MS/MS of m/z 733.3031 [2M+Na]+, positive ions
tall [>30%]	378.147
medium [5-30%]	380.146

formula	C16H25N3O4S
instrument	Bruker timsTOF Pro 2
collision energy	60 eV
ccs	267.0
